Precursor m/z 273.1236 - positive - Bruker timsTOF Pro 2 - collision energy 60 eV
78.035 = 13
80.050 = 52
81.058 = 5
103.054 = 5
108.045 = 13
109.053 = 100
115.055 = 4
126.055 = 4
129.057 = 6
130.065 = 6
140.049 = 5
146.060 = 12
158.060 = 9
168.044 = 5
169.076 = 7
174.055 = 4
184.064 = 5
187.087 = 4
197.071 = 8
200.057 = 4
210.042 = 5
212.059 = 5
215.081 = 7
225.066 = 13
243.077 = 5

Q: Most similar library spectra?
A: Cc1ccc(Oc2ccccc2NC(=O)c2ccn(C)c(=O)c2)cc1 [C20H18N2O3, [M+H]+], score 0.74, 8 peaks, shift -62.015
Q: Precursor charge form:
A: [M+H]+
Q: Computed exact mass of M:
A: 272.1161
Q: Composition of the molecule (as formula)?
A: C15H16N2O3
Q: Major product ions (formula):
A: 109.053 C6H7NO+, 108.045 C6H6NO+, 80.050 C5H6N+
Q: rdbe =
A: 9
Q: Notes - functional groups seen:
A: amide; benzene ring; pyridine
Q: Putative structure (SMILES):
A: CCOc1cccc(NC(=O)c2ccn(C)c(=O)c2)c1
